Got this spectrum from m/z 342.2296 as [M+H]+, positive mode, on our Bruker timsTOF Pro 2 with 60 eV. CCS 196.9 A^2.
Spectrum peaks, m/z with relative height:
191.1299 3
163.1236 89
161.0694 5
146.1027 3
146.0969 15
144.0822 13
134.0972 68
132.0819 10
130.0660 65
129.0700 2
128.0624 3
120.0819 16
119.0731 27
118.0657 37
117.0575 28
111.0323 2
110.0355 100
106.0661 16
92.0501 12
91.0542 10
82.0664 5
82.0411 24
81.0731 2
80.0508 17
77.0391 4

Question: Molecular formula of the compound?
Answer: C19H27N5O
Question: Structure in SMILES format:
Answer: CC(C)CCn1ccc(NC(=O)N2CCC(c3ccncc3)CC2)n1
